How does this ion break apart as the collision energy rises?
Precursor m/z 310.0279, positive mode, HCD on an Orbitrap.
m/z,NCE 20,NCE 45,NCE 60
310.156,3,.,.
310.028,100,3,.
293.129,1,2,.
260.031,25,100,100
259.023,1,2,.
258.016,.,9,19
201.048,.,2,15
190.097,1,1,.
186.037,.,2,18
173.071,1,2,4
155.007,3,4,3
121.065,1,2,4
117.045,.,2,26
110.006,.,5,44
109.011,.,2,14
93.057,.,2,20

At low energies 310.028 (C13H10F2N3S2+) dominates the spectrum; 260.031 (C12H10N3S2+) does so at high energies.
Question: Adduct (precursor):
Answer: [M+H]+
Question: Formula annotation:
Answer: C13H9F2N3S2
Question: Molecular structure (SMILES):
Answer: FC(F)Sc1nnc(-c2cccs2)n1-c1ccccc1
